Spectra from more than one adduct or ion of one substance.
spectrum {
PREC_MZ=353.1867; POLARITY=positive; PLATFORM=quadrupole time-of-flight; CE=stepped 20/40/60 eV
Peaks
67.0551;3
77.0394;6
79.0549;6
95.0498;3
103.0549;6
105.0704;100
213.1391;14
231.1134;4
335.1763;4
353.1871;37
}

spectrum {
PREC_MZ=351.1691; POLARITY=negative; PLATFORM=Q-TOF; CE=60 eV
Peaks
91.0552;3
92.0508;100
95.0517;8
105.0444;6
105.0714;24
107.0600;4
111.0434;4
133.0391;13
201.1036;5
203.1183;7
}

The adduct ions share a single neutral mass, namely 352.1794 from 353.1867 as [M+H]+; 352.1764 from 351.1691 as [M-H]-.
What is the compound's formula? C21H24N2O3
Assigned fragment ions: from the [M-H]- precursor, 203.1183 C12H15N2O-; 133.0391 C7H5N2O-; 105.0714 C8H9-; 105.0444 C6H5N2-; 92.0508 C6H6N-
Tentative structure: Cc1ccccc1CN(Cc1ccccn1)C(=O)C1CCC(C(=O)O)C1
